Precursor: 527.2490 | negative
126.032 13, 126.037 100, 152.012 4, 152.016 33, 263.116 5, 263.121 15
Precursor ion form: [2M-H]-. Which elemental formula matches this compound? C14H17FN2O2. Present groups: alcohol; benzene ring; aryl fluoride. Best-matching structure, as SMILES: OC1(CNc2nc3c(F)cccc3o2)CCCCC1. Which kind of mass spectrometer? Bruker timsTOF Pro 2. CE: 40 eV. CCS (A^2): 220.8.
